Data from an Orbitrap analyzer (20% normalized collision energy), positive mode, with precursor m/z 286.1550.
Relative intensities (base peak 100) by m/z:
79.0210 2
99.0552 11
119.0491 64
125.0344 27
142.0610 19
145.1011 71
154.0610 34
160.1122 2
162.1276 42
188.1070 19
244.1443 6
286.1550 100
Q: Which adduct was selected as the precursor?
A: [M+H]+
Q: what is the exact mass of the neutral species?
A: 285.1477
Q: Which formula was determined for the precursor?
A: C16H20N3O2+
Q: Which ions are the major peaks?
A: 188.1070 C12H14NO+; 162.1276 C11H16N+; 154.0610 C6H8N3O2+; 145.1011 C11H13+; 125.0344 C5H5N2O2+
Q: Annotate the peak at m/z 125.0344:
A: C5H5N2O2+
Q: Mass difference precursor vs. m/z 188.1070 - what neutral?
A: C4H6N2O
Q: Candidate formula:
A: C16H19N3O2
Q: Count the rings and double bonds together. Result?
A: 9
Q: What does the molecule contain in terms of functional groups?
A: urea, benzene ring, pyrrolidine
Q: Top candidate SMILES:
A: Cc1cc(NC(=O)N2CCC(c3ccccc3C)C2)no1
